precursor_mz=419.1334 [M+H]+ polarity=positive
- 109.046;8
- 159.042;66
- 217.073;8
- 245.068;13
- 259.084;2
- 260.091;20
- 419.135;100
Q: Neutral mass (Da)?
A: 418.1253
Q: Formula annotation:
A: C20H17F3N4O3
Q: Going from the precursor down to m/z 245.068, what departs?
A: C9H9F3
Q: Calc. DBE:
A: 13
Q: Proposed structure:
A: c1(C)nc2c3cc(OC)c(OC)cc3n(Cc3cccc(C(F)(F)F)c3)c(=O)n2n1
Q: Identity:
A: 8,9-dimethoxy-2-methyl-6-{[3-(trifluoromethyl)phenyl]methyl}-5H,6H-[1,2,4]triazolo[1,5-c]quinazolin-5-one
Q: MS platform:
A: Bruker timsTOF Pro 2
Q: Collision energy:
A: stepped 20/40/60 eV
Q: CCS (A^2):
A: 194.7
